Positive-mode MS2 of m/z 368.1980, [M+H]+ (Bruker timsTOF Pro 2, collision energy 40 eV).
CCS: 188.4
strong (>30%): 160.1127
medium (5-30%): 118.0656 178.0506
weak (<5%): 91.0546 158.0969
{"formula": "C21H25N3O3", "smiles": "CC(=O)Nc1ccc(O)c(C(=O)N(C)Cc2ccccc2N2CCCC2)c1"}
